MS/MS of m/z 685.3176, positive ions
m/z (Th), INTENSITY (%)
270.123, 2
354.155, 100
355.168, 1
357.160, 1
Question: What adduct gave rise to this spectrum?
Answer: [2M+Na]+
Question: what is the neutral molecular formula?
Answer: C16H21N5O3
Question: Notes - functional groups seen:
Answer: amide; tertiary amine; pyridine; piperazine
Question: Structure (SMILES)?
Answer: CCOc1ncccc1C(=O)N1CCN(C)C(c2nc(C)no2)C1
Question: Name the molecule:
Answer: 4-(2-ethoxypyridine-3-carbonyl)-1-methyl-2-(3-methyl-1,2,4-oxadiazol-5-yl)piperazine
Question: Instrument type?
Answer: Bruker timsTOF Pro 2
Question: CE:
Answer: 20 eV
Question: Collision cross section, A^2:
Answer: 245.2
